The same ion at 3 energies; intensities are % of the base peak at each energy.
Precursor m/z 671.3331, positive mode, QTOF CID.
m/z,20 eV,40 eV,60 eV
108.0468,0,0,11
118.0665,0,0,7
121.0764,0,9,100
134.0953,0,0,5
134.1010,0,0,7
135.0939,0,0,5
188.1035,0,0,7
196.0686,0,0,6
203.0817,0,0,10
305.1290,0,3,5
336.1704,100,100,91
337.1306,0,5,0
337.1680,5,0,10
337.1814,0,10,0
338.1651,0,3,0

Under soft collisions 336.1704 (C20H22N3O2+) leads; under hard collisions 121.0764 (C7H9N2+) leads.
Q: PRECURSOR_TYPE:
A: [2M+H]+
Q: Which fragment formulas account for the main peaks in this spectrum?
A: 336.1704 C20H22N3O2+, 121.0764 C7H9N2+, 108.0468 C6H6NO+
Q: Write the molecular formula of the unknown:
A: C20H21N3O2
Q: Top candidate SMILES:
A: Cc1ccc2c(c1)N(C(=O)C1CC(=O)N(C)C1c1cccnc1)CC2
